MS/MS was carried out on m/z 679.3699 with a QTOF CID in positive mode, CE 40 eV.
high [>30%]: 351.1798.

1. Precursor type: [2M+H]+
2. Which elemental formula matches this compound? C17H21N7O
